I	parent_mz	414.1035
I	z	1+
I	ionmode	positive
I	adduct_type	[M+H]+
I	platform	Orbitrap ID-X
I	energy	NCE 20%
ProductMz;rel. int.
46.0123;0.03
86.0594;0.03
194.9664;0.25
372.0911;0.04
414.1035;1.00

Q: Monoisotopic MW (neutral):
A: 413.0965
Q: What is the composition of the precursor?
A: C21H21ClN3O2S+
Q: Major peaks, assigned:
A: 194.9664 C9H4ClOS+, 86.0594 C4H8NO+
Q: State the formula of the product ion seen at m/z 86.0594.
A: C4H8NO+
Q: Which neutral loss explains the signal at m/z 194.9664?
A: C12H17N3O
Q: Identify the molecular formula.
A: C21H20ClN3O2S
Q: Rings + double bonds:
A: 13
Q: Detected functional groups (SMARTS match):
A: amide; aniline nitrogen; benzene ring; piperazine; thiophene; aryl chloride
Q: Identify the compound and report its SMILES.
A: CC(=O)N1CCN(c2ccccc2NC(=O)c2sc3ccccc3c2Cl)CC1
